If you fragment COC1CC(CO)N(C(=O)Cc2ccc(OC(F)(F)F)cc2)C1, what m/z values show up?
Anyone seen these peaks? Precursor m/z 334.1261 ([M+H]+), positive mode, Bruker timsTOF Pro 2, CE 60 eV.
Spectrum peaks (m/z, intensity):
# +++, 30-100%
175.0374 [C8H6F3O+]; 109.0457
# ++, 5-30%
82.0663 [C5H8N+]; 68.9959 [C3HO2+]
# +, 0-5%
80.0504; 100.0767 [C5H10NO+]; 83.0304
Collision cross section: 173.2
